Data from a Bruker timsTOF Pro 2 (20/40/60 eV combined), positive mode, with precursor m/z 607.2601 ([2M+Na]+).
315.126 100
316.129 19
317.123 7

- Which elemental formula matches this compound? C14H20N4OS
- The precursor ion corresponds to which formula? C28H40N8NaO2S2+
- Hydrogen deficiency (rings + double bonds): 7
